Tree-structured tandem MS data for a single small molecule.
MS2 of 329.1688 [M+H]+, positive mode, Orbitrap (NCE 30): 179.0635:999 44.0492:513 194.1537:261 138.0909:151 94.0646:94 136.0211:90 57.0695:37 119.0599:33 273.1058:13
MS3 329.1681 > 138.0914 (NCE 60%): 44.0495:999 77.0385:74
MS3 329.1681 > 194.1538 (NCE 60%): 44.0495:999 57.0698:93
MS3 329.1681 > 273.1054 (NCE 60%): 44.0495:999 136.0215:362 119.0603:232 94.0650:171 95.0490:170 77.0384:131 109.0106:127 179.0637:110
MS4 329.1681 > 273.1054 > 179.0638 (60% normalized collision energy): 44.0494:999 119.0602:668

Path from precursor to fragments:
C19H25N2OS+ -(C11H13NS)-> C8H12NO+
C19H25N2OS+ -(C7H5NS)-> C12H20NO+
C19H25N2OS+ -(C4H8)-> C15H17N2OS+ -(C6H6O)-> C9H11N2S+
Which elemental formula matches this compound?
C19H24N2OS
Annotated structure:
CC(C)(C)c1ccc(OCCNC(=S)Nc2ccccc2)cc1
